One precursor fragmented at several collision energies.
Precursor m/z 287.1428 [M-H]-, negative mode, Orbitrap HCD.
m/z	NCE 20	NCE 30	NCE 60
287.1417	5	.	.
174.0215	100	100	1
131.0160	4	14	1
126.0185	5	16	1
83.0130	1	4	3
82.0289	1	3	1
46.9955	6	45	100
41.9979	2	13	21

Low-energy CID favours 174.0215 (C6H8NO3S-), whereas high-energy CID favours 46.9955 (CH3S-).
Determine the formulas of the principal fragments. 174.0215 C6H8NO3S-, 46.9955 CH3S-, 41.9979 CNO-. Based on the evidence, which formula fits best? C13H24N2O3S. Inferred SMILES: CSCCC(NC(=O)N1CC(C)CC(C)C1)C(=O)O.
